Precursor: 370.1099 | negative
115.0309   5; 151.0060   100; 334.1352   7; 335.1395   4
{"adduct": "[M+Cl]-", "neutral_mass": "335.1401", "formula": "C17H22ClN3O2", "fragments": "334.1352 C17H21ClN3O2-; 151.0060 C7H4ClN2-; 115.0309 C7H3N2-", "smiles": "N#Cc1ccc(NC(=O)CCN2CCCCC2CCO)cc1Cl", "instrument": "Bruker timsTOF Pro 2", "collision_energy": "40 eV", "ccs": "187.7"}
